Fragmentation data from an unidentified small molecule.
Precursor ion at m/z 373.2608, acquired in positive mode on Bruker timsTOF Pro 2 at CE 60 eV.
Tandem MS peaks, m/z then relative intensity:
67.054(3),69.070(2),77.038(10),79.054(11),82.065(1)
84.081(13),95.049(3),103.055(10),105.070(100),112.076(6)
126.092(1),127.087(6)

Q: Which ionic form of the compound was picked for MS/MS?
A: [M+H]+
Q: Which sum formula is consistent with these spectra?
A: C21H32N4O2
Q: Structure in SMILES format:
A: CNC(=O)C1CCCC1NC(=O)NC1CCN(C(C)c2ccccc2)CC1
